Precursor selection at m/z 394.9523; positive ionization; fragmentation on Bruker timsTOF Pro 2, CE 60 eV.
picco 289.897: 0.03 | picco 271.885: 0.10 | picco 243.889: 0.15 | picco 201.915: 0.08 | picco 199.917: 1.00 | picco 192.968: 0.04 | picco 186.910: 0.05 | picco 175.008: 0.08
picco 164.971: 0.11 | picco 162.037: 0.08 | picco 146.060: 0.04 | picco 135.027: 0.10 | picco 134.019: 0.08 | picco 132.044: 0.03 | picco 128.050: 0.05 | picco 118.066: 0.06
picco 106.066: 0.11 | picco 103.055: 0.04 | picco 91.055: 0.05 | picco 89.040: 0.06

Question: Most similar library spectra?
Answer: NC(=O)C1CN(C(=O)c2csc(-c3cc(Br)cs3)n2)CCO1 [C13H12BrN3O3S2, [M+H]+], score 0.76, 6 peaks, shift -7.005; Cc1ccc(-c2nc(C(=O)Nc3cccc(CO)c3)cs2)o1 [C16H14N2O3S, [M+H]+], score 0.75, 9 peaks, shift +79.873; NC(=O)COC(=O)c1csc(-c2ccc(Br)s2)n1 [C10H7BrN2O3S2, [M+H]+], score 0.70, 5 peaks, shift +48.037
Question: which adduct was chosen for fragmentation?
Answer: [M+H]+
Question: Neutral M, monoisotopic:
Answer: 393.9445
Question: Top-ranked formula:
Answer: C15H11BrN2O2S2
Question: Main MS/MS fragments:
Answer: 243.889 C7H3BrNS2+, 164.971 C7H3NS2+, 106.066 C7H8N+
Question: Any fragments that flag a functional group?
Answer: 91.055 = benzyl/tropylium
Question: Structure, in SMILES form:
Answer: O=C(Nc1cccc(CO)c1)c1csc(-c2cc(Br)cs2)n1
